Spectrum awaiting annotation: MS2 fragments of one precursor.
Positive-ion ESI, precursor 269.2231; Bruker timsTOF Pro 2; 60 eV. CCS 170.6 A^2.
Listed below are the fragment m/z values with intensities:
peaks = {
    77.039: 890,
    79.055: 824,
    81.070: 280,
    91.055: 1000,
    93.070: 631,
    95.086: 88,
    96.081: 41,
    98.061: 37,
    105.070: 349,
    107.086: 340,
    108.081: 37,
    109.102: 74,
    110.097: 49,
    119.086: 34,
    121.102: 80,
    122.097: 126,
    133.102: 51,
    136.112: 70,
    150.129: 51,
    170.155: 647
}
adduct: [M+H]+
formula: C15H28N2O2
smiles: CC(C)(C)NC(=O)N1CCC2(CCC(O)CC2)CC1
